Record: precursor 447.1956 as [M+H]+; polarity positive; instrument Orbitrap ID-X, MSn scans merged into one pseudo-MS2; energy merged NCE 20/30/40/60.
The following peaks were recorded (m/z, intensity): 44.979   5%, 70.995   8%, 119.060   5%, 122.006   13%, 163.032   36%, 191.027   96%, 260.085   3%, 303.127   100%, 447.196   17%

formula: C24H26N6OS
smiles: Cc1nc(-n2cccc2)sc1C(=O)N1CCN(CCn2ccnc2-c2ccccc2)CC1
